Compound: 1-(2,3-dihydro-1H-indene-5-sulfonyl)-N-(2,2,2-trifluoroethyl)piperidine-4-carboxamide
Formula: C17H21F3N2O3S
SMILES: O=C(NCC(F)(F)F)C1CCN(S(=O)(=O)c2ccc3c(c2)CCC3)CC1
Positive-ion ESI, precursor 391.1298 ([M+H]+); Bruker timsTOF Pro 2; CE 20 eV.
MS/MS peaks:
117.0703 39, 150.0526 25, 181.0331 113, 193.0953 87, 210.0589 185, 264.1056 919, 292.1005 998, 391.1301 1000
Ion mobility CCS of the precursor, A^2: 182.7
